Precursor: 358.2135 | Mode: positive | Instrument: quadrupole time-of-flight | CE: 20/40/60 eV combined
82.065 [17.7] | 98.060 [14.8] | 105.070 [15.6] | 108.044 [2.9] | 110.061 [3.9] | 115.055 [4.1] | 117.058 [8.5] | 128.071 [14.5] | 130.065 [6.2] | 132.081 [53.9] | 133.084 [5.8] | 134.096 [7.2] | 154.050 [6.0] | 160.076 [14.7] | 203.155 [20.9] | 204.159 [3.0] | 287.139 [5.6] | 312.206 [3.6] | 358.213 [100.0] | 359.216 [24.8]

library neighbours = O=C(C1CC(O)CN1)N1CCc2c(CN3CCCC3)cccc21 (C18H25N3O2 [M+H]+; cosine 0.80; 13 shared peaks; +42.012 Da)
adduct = [M+H]+
neutral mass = 357.2052
candidate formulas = C13H27N9OS (+0.8 ppm), C20H27N3O3 (+2.7 ppm), C15H33FNO5P (-5.1 ppm), C16H33ClFNO4 (-5.6 ppm), C15H33F2N3S2 (-6.1 ppm); 41 CHNOPSFCl formulas within 10 ppm
formula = C20H27N3O3
rdbe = 9
smiles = C1CN(C(=O)C2CCC(C(=O)O)NC2)c2cccc(CN3CCCC3)c21
